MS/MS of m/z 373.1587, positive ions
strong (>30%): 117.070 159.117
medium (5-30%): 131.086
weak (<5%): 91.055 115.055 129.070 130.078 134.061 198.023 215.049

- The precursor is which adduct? [M+H]+
- Neutral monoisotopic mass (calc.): 372.1508
- Which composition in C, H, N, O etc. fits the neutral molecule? C20H24N2O3S
- Looking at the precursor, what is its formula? C20H25N2O3S+
- Unsaturation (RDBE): 10
- Can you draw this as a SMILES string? c1(C)ccc(S(N)(=O)=O)cc1C(=O)NC(C)c1ccc2c(c1)CCCC2
- MS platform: Bruker timsTOF Pro 2
- Collision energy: 20/40/60 eV combined
- CCS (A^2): 197.7
